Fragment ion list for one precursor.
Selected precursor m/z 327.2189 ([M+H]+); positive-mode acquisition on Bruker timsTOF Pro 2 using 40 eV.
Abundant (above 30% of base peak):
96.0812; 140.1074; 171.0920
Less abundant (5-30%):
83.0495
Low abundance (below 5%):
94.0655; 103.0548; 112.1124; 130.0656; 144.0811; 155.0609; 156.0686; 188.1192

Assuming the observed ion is [M+H]+, M is 327.2189 - 1.0073 = 326.2116 Da.
Considering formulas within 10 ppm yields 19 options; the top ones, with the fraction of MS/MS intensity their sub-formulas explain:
C16H27FN4O2 -0.6 ppm, 65%
C17H31N2O2P -2.1 ppm, 65%
C18H31ClN2O -2.7 ppm, 65%
C19H26N4O +2.9 ppm, 100%
C9H24F2N10O +4.2 ppm, 94%
Fragment-based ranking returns C19H26N4O; error = +2.9 ppm, RDBE = 9.
Taking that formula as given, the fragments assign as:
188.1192 C11H14N3+, loss of C8H13NO
171.0920 C11H11N2+, loss of C8H16N2O
155.0609 C10H7N2+, loss of C9H20N2O
140.1074 C8H14NO+, loss of C11H13N3
130.0656 C9H8N+, loss of C10H19N3O
112.1124 C7H14N+, loss of C12H13N3O
96.0812 C6H10N+, loss of C13H17N3O
94.0655 C6H8N+, loss of C13H19N3O
83.0495 C5H7O+, loss of C14H20N4
Portions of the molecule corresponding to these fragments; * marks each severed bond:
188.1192 *NCc1cccc(-c2cnn(C)c2)c1
171.0920 *Cc1cccc(-c2cnn(C)c2)c1
155.0609 *c1cccc(-c2cnn(C)c2)c1
140.1074 *C(=O)CC1CCN(C)CC1
All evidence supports C19H26N4O with the connectivity CN1CCC(CC(=O)NCc2cccc(-c3cnn(C)c3)c2)CC1.
